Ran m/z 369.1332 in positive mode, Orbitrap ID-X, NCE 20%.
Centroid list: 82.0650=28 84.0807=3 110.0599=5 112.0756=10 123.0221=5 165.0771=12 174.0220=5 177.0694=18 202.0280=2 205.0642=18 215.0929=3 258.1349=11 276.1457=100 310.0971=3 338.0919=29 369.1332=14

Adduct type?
[M+H]+
What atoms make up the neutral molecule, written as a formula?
C14H20N6O4S
Annotated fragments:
338.0919 C13H16N5O4S+; 276.1457 C13H18N5O2+; 82.0650 C5H8N+
List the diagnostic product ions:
84.0807 = tetrahydropyridinium (piperidine type)
Write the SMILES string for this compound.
CCOc1cnc(-c2noc(C3CCN(S(=O)(=O)NC)CC3)n2)cn1
